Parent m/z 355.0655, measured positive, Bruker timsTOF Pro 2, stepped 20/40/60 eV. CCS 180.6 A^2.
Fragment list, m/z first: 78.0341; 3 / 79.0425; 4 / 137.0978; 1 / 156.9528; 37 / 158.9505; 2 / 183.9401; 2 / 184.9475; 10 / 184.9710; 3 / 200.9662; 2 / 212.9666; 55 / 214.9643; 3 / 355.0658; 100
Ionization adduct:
[M+H]+
Top-ranked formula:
C15H19BrN2O3
Functional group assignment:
carboxylic acid; amide; pyridine; aryl bromide
Annotated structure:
O=C(NCC(C(=O)O)C1CCCCC1)c1ccncc1Br
Name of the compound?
3-[(3-bromopyridin-4-yl)formamido]-2-cyclohexylpropanoic acid
